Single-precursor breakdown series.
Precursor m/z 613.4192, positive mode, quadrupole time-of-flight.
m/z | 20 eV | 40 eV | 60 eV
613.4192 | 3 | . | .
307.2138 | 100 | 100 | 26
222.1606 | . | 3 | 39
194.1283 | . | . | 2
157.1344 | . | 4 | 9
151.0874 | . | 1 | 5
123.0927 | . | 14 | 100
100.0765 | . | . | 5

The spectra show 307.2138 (C16H27N4O2+) as the strongest signal at low energy, with 123.0927 (C7H11N2+) taking its place at high energy.
Adduct	[2M+H]+
Formula	C16H26N4O2
Smiles	CCC1C(=O)N(CC)CCN1C(=O)C(C)c1c(C)n[nH]c1C
Name	4-[2-(3,5-dimethyl-1H-pyrazol-4-yl)propanoyl]-1,3-diethylpiperazin-2-one
